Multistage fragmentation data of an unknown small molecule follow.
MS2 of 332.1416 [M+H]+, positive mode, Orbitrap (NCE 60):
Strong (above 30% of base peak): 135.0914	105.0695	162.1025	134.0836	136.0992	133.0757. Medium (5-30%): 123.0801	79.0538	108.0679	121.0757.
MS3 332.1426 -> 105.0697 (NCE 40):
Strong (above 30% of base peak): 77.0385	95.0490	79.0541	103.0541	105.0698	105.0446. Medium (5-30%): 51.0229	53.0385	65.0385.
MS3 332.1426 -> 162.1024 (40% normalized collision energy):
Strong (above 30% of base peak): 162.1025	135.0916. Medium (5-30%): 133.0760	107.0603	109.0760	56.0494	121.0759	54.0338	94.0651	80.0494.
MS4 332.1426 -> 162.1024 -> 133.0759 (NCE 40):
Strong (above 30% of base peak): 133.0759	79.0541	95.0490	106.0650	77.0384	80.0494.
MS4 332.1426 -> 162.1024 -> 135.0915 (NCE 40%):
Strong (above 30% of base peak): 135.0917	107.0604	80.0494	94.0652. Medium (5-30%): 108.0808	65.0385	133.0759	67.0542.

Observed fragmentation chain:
C17H22N3O2S+ -(C9H13N3O2S)-> C8H9+
C17H22N3O2S+ -(C8H10O2S)-> C9H12N3+ -(CH3N)-> C8H9N2+
C17H22N3O2S+ -(C8H10O2S)-> C9H12N3+ -(CHN)-> C8H11N2+
{"formula": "C17H21N3O2S", "smiles": "Cc1ccc(C)c(S(=O)(=O)N2CCn3nc4c(c3C2)CCC4)c1"}
